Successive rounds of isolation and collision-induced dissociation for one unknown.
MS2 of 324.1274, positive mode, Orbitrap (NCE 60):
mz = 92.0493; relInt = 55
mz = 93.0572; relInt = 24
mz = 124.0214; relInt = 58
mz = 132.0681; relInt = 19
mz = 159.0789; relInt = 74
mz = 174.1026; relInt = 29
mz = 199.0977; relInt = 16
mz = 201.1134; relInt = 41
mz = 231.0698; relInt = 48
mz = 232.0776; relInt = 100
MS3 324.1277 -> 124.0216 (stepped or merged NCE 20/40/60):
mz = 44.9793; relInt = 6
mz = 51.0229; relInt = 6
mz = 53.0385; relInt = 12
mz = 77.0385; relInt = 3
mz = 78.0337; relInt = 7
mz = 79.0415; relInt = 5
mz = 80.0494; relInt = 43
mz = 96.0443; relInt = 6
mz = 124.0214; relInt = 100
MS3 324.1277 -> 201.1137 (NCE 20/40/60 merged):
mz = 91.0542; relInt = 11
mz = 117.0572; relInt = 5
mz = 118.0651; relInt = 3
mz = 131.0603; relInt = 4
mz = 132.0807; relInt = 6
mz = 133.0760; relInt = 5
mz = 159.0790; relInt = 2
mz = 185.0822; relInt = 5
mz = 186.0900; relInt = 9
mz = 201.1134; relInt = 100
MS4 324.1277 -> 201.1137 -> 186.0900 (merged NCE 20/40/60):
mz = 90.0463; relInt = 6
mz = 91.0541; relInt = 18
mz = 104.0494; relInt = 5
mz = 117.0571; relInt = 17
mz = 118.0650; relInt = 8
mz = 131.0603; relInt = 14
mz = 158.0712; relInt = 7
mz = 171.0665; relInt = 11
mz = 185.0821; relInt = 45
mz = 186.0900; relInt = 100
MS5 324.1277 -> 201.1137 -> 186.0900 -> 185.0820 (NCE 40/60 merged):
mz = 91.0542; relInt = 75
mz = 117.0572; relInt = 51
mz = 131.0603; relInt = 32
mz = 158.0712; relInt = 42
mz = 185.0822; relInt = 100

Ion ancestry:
C17H18N5S+ -(C11H12N4)-> C6H6NS+
C17H18N5S+ -(C6H5NS)-> C11H13N4+ -(CH3)-> C10H10N4+ -(H)-> C10H9N4+
{"adduct": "[M+H]+", "formula": "C17H17N5S", "smiles": "Cc1ccc(N2CCn3c(SCc4ccccn4)nnc32)cc1"}
